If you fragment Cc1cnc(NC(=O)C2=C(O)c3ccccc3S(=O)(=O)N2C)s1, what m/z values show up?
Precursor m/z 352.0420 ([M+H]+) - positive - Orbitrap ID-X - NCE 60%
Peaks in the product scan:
44.9795  3, 73.0108  24, 88.0218  6, 115.0328  100 (C4H7N2S+), 141.0122  34 (C5H5N2OS+), 153.0011  2 (C7H5O2S+)
